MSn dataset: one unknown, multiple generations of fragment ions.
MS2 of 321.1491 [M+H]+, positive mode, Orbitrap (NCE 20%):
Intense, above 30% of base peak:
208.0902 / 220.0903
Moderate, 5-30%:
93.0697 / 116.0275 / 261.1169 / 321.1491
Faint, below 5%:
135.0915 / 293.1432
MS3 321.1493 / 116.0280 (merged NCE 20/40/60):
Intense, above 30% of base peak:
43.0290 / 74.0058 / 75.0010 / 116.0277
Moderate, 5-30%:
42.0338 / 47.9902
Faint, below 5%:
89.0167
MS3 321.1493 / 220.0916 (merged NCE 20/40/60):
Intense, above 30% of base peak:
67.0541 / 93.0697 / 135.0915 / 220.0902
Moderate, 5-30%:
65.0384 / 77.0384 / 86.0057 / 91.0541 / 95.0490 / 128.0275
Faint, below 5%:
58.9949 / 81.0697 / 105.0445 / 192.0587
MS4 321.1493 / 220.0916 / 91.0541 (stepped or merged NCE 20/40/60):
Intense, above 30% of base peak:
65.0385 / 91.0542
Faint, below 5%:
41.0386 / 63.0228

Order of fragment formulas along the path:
C14H21N6OS+, minus C11H15N3O gives C3H6N3S+
{"formula": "C14H20N6OS", "smiles": "COCc1cn(C2CC3CCC(C2)N3c2nc(C)ns2)nn1"}
